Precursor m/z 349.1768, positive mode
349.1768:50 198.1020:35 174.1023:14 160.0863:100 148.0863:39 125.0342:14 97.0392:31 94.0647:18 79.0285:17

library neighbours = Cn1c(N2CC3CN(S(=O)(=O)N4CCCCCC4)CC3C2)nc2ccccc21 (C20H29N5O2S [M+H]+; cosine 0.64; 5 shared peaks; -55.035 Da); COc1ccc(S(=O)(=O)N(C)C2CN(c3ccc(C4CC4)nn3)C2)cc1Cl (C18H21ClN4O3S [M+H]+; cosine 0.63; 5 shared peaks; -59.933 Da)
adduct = [M+H]+
formula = C19H20N6O
fragments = 198.1020 C12H12N3+; 160.0863 C9H10N3+; 148.0863 C8H10N3+; 94.0647 C6H8N+; 79.0285 C4H3N2+
smiles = Cn1c(N2CC3CN(C(=O)c4cnccn4)CC3C2)nc2ccccc21
name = 1-methyl-2-[5-(pyrazine-2-carbonyl)-octahydropyrrolo[3,4-c]pyrrol-2-yl]-1H-1,3-benzodiazole
instrument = Orbitrap ID-X
collision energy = 60% (normalized)
